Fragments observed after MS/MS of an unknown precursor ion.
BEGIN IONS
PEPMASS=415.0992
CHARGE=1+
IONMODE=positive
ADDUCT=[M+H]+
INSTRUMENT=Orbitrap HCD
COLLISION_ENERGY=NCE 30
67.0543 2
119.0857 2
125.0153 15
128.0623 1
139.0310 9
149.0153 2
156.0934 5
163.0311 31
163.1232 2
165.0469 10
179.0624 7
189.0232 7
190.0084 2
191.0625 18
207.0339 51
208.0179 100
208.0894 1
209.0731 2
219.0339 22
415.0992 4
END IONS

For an [M+H]+ ion, the uncharged species has mass 415.0992 - 1.0073 = 414.0919 Da.
Mass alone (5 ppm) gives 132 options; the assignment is C20H19ClN4O2S, error +0.5 ppm, RDBE 13.
Fragment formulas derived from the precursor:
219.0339 C9H7N4OS+, loss of C11H13ClO
207.0339 C8H7N4OS+, loss of C12H13ClO
191.0625 C12H12Cl+, loss of C8H8N4O2S
163.0311 C10H8Cl+, loss of C10H12N4O2S
125.0153 C7H6Cl+, loss of C13H14N4O2S; chlorobenzyl
Fragment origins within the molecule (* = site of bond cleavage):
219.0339 *CNC(=O)c1csc(-c2cnccn2)n1
207.0339 *NC(=O)c1csc(-c2cnccn2)n1
Record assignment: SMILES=O=C(NCC1(c2cccc(Cl)c2)CCOCC1)c1csc(-c2cnccn2)n1; formula=C20H19ClN4O2S
